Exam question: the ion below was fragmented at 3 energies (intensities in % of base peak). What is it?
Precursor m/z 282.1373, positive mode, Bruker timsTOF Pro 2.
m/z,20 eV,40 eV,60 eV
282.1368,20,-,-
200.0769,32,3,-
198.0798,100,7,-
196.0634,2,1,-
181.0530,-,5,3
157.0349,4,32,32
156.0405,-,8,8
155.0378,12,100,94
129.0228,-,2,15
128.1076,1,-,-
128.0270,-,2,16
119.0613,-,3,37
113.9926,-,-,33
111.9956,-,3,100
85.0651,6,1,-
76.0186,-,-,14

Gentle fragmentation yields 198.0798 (C9H13ClN3+) as the main ion, while stronger fragmentation makes 111.9956 (C5H3ClN+) the main ion.
{"adduct": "[M+H]+", "fragments": "198.0798 C9H13ClN3+, 155.0378 C7H8ClN2+, 129.0228 C5H6ClN2+, 111.9956 C5H3ClN+, 76.0186 C5H2N+", "formula": "C14H20ClN3O", "smiles": "CCCCC(=O)N1CCN(c2ccc(Cl)cn2)CC1"}
